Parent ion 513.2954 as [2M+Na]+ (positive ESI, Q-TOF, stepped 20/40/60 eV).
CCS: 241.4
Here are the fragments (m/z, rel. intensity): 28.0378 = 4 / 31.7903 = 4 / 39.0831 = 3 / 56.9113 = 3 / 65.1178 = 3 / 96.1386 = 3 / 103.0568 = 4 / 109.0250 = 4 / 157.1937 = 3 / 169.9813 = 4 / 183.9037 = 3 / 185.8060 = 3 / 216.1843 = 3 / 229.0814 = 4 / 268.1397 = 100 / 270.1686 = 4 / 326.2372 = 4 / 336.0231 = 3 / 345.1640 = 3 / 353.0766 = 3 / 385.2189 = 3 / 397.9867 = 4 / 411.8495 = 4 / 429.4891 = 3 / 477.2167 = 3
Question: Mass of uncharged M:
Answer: 245.1528
Question: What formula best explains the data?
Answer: C14H19N3O
Question: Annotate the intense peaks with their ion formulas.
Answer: 268.1397 C14H19N3NaO+
Question: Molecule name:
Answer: 2-[(4-cyanophenyl)amino]-N-(2-methylbutan-2-yl)acetamide
Question: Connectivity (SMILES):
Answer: CCC(C)(C)NC(=O)CNc1ccc(C#N)cc1
